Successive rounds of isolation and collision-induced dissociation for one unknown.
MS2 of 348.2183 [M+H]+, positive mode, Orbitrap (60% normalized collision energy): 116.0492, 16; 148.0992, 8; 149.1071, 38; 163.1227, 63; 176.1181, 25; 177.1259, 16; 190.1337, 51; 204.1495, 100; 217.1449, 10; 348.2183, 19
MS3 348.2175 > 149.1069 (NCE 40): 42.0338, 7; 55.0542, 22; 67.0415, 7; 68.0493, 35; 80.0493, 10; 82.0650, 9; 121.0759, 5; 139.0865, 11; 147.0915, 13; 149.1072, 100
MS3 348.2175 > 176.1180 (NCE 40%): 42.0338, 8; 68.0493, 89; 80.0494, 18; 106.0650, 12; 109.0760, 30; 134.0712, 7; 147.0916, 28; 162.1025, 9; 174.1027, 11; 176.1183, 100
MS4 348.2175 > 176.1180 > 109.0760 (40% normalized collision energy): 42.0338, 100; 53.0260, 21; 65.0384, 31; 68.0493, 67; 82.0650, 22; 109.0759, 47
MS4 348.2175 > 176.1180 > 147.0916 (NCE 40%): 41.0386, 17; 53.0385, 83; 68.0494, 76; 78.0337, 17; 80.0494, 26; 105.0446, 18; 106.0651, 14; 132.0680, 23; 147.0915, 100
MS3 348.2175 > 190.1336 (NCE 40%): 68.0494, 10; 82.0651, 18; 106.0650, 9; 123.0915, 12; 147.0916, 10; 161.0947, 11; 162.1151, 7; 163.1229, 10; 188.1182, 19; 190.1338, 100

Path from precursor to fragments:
C21H26N5+ -(C12H13N3)-> C9H13N2+
C21H26N5+ -(C11H12N2)-> C10H14N3+ -(C4H5N)-> C6H9N2+
C21H26N5+ -(C11H12N2)-> C10H14N3+ -(CH3N)-> C9H11N2+
C21H26N5+ -(C10H10N2)-> C11H16N3+
Formula	C21H25N5
Smiles	Cc1nc(C2CC2)nc(N2CCN(Cc3ccc(C#N)cc3)CC2)c1C
